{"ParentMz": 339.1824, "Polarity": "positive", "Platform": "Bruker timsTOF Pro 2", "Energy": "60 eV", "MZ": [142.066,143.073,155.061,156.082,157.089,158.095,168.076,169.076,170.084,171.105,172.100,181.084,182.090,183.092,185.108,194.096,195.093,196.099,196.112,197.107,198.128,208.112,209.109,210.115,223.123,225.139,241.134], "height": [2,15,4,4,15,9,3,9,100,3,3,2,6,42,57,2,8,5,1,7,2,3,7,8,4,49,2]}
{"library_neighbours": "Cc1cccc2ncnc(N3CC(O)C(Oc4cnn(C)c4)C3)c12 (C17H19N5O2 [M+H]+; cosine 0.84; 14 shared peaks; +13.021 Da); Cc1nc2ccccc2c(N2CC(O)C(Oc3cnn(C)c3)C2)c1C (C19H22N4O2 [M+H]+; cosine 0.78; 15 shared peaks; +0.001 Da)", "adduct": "[M+H]+", "formula": "C19H22N4O2", "precursor_ion": "C19H23N4O2+", "fragments": "225.139 C15H17N2+, 185.108 C12H13N2+, 170.084 C11H10N2+", "rdbe": "11", "smiles": "Cn1cc(OC2CN(c3c(C)cnc4c(C)cccc34)CC2O)cn1", "name": "(3R,4R)-1-(3,8-dimethylquinolin-4-yl)-4-[(1-methyl-1H-pyrazol-4-yl)oxy]pyrrolidin-3-ol"}
